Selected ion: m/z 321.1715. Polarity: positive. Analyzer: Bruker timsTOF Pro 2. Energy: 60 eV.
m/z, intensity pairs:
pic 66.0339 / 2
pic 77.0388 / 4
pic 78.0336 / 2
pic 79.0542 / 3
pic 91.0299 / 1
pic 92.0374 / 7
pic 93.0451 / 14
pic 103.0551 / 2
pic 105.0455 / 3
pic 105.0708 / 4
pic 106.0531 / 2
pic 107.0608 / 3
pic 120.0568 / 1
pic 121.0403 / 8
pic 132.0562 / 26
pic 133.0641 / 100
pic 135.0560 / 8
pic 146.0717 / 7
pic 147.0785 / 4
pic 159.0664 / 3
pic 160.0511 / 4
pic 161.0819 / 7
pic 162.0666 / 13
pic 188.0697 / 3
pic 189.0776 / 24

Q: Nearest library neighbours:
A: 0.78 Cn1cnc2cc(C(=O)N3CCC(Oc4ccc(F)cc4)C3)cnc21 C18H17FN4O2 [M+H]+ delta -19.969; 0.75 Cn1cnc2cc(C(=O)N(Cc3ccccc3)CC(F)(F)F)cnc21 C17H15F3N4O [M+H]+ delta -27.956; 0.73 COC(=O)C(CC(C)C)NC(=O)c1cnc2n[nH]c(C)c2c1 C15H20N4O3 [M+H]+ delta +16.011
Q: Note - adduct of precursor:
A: [M+H]+
Q: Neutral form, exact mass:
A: 320.1637
Q: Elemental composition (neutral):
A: C19H20N4O
Q: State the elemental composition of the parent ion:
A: C19H21N4O+
Q: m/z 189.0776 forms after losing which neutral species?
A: C10H12
Q: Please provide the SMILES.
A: C=CCN(CCc1ccccc1)C(=O)c1cnc2[nH]c(C)nc2c1
